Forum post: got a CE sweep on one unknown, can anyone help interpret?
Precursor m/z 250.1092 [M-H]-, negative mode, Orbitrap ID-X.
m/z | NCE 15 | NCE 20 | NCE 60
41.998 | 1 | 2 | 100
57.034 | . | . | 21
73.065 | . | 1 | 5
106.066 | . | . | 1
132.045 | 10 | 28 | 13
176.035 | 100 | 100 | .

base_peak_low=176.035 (C9H6NO3-); base_peak_high=41.998 (CNO-)
1. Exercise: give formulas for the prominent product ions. 176.035 C9H6NO3-; 57.034 C3H5O-; 41.998 CNO-
2. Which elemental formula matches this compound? C13H17NO4
3. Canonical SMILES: Cc1cccc(NC(=O)OC(C)(C)C)c1C(=O)O
4. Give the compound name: Boc-2-amino-6-methylbenzoic acid
